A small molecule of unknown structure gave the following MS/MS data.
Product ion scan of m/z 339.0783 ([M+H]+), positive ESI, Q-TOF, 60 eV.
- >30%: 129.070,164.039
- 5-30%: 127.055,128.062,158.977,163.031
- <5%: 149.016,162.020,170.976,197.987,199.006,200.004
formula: C15H16Cl2N4O
smiles: C1Cc2cc(Cl)c(Cl)cc2C(C)N1C(=O)CCn1ccnn1
name: 1-(6,7-dichloro-1-methyl-1,2,3,4-tetrahydroisoquinolin-2-yl)-3-(1H-1,2,3-triazol-1-yl)propan-1-one
